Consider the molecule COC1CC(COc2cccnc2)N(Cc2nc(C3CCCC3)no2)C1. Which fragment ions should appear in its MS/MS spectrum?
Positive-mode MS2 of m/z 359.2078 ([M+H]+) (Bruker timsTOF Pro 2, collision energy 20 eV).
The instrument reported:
M/Z  I(rel)  assignment
264.171  100  C14H22N3O2+
221.129  31  C12H17N2O2+
126.092  8  C7H12NO+
359.207  7  C19H27N4O3+
CCS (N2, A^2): 185.6
